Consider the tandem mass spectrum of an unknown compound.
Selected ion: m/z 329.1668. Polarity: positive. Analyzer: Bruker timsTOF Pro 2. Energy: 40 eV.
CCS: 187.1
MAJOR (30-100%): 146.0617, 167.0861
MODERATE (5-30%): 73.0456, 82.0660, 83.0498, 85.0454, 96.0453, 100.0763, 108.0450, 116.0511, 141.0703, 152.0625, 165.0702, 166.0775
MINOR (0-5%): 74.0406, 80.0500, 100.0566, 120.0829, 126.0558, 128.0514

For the [M+H]+ case the neutral comes to 329.1668 - 1.0073 = 328.1595 Da.
Only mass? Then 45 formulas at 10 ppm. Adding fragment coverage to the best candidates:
C19H21FN2O2 +2.5 ppm, 100%
C9H19F3N8O2 +3.7 ppm, 98%
C12H18F2N8O +7.2 ppm, 98%
Of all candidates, C19H21FN2O2 explains the product ions best (+2.5 ppm, RDBE 10).
Consistent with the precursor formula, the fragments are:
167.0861 C13H11+, loss of C6H11FN2O2
165.0702 C13H9+, loss of C6H13FN2O2
152.0625 C12H8+, loss of C7H14FN2O2
146.0617 C6H9FNO2+, loss of C13H13N
141.0703 C11H9+, loss of C8H13FN2O2
116.0511 C5H7FNO+, loss of C14H15NO
85.0454 C5H6F+, loss of C14H16N2O2
83.0498 C5H7O+, loss of C14H15FN2O
73.0456 C4H6F+, loss of C15H16N2O2
Interpreted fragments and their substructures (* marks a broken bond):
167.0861 *C1CC1c1ccc2ccccc2c1
165.0702 *C1CC1c1ccc2ccccc2c1
152.0625 *CC(*)c1ccc2ccccc2c1
146.0617 *C(=O)N1CCC(F)(CO)C1
Annotated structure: 3-fluoro-3-(hydroxymethyl)-N-[(1R,2S)-2-(naphthalen-2-yl)cyclopropyl]pyrrolidine-1-carboxamide (C19H21FN2O2), c1c(C2CC2NC(=O)N2CCC(F)(CO)C2)ccc2ccccc12
